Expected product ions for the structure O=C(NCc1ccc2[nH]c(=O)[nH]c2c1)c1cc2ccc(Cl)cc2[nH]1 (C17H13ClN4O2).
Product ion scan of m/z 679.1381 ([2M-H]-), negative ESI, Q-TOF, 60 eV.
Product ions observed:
peak(117.047, 4)
peak(133.040, 2) [C7H5N2O-]
peak(145.040, 18) [C8H5N2O-]
peak(150.011, 22) [C8H5ClN-]
peak(193.018, 100) [C9H6ClN2O-]
CCS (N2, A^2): 243.1
